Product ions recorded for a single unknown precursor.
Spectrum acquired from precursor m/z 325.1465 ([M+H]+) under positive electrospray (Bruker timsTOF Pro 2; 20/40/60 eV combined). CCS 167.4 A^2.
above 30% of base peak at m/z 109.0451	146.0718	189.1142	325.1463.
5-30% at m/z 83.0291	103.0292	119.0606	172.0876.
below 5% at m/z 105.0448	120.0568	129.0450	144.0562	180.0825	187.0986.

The [M+H]+ assignment implies a neutral mass of 325.1465 - 1.0073 = 324.1392 Da.
Taking C18H17FN4O from the 45 candidates at 10 ppm (+1.8 ppm error, RDBE 12).
Fragment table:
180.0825 C10H11FNO+, loss of C8H7N3
146.0718 C8H8N3+, loss of C10H10FNO
119.0606 C7H7N2+, loss of C11H11FN2O
109.0451 C7H6F+, loss of C11H12N4O; fluorobenzyl
103.0292 C6H3N2+, loss of C12H15FN2O
Fragment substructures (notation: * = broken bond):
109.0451 *Cc1cccc(F)c1
103.0292 *c1cc(C#N)ccn1
The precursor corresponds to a C18H17FN4O species with structure N#Cc1ccnc(N2CCN(C(=O)Cc3cccc(F)c3)CC2)c1.
